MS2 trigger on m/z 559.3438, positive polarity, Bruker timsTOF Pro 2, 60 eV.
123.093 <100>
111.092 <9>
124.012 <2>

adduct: [2M+H]+
neutral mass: 279.1695
formula: C13H21N5O2
fragments: 123.093 C7H11N2+; 111.092 C6H11N2+
smiles: Cc1nn(C)c(C)c1CNC(=O)CN1CCNCC1=O
